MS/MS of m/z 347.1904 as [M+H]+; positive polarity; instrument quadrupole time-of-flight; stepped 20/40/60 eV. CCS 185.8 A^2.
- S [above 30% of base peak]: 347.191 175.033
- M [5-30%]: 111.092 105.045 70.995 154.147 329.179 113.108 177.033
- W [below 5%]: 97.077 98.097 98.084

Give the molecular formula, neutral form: C18H26N4OS. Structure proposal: CC1CN(Cc2csc(-c3ccccn3)n2)CCN1CC(C)(C)O.
